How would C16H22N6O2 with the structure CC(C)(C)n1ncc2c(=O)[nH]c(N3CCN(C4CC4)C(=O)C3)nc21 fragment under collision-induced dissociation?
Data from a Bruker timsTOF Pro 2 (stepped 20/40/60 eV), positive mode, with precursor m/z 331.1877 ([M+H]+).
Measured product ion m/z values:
84.081[6] C5H10N+
96.082[4] C6H10N+
110.036[3]
122.036[2]
135.031[10] C5H3N4O+
161.047[5] C7H5N4O+
164.058[4] C6H6N5O+
176.058[3] C7H6N5O+
178.074[29] C7H8N5O+
190.074[10] C8H8N5O+
192.052[3] C7H6N5O2+
204.089[3] C9H10N5O+
247.131[9] C11H15N6O+
275.126[100] C12H15N6O2+
331.189[6] C16H23N6O2+
CCS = 184.7
